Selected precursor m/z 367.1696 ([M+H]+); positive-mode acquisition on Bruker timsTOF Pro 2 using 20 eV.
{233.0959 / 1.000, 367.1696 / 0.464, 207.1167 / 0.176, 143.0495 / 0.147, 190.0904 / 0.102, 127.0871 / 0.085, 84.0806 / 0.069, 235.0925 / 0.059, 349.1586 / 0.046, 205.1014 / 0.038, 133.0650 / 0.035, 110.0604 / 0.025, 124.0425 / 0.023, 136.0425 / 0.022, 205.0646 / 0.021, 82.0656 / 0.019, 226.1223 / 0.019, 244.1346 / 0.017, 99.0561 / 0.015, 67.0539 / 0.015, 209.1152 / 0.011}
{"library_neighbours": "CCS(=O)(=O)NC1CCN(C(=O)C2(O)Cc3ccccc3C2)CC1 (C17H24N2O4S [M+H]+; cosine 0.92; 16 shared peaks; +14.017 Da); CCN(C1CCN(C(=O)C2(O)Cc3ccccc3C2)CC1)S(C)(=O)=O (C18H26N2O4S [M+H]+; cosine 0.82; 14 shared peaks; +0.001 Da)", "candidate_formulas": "C18H26N2O4S (+2.7 ppm), C16H23FN6OS (-4.1 ppm), C17H29Cl2FN2O (-4.8 ppm), C15H24F2N2O6 (+5.7 ppm), C15H30N2O4S2 (-6.5 ppm); 74 CHNOPSFCl formulas within 10 ppm", "formula": "C18H26N2O4S", "fragments": "349.1586 C18H25N2O3S+, 190.0904 C8H16NO2S+, 143.0495 C10H7O+, 133.0650 C9H9O+, 127.0871 C6H11N2O+, 84.0806 C5H10N+", "neutral_losses": "H2O (water) to 349.1586", "smiles": "CCCS(=O)(=O)NC1CCN(C(=O)C2(O)Cc3ccccc3C2)CC1", "name": "N-[1-(2-hydroxy-2,3-dihydro-1H-indene-2-carbonyl)piperidin-4-yl]propane-1-sulfonamide"}
